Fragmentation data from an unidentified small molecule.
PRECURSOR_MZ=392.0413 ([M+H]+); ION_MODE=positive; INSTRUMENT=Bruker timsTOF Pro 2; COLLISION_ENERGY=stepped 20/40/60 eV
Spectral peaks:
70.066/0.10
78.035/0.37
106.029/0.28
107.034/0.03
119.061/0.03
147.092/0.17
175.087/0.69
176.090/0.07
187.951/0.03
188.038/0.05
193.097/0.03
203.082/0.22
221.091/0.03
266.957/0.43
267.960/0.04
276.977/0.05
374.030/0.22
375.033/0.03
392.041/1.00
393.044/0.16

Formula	C17H15BrFN3O2
Smiles	O=C(Nc1ccc(Br)c(F)c1)c1cccc(C(=O)N2CCCC2)n1
